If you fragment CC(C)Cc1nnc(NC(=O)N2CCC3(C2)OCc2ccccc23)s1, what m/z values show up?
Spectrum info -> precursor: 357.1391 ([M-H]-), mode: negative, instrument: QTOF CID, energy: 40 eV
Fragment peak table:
peak_mz            RelativeIntensity  Ion
117.0714           22                 C9H9-
144.0820           80                 C10H10N-
156.0606           34                 C6H10N3S-
156.0819           33                 C11H10N-
172.0770           47                 C11H10NO-
174.0930           126                C11H12NO-
242.0939           1000
357.1392           30                 C18H21N4O2S-
Collision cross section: 195.2
